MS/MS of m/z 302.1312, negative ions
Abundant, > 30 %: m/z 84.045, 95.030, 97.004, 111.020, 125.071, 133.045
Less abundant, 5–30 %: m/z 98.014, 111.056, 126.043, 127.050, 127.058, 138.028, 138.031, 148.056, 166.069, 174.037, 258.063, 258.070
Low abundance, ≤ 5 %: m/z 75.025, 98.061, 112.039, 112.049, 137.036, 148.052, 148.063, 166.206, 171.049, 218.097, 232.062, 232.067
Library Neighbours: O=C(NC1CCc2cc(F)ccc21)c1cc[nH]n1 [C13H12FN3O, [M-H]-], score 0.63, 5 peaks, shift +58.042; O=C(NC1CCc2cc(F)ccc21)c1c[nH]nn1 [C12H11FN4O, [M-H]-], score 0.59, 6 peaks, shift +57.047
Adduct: [M-H]-
Neutral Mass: 303.1383
Formula: C16H18FN3O2
Precursor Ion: C16H17FN3O2-
Fragments: 148.056 C9H7FN-, 133.045 C9H6F-, 125.071 C6H9N2O-, 95.030 C6H4F-, 84.045 C4H6NO-
Name: 3-(5-ethyl-3-methyl-1,2-oxazol-4-yl)-1-(5-fluoro-2,3-dihydro-1H-inden-1-yl)urea
Smiles: CCc1onc(C)c1NC(=O)NC1CCc2cc(F)ccc21
Instrument: Bruker timsTOF Pro 2
Collision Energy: 40 eV
Ccs: 184.7
